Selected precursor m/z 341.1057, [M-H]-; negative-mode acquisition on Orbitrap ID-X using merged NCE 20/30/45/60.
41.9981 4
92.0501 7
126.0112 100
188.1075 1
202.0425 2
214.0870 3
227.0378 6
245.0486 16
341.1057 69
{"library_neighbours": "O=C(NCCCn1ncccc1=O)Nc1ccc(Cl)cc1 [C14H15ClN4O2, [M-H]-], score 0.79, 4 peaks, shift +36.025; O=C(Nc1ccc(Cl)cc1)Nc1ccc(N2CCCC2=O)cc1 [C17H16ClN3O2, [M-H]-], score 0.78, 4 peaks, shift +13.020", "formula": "C19H19ClN2O2", "fragments": "245.0486 C13H10ClN2O-, 227.0378 C13H8ClN2-, 214.0870 C13H12NO2-, 126.0112 C6H5ClN-, 92.0501 C6H6N-, 41.9981 CNO-", "smiles": "O=C(Nc1ccc(Cl)cc1)c1ccccc1NC(=O)C1CCCC1", "name": "N-(4-chlorophenyl)-2-[(cyclopentylcarbonyl)amino]benzamide"}
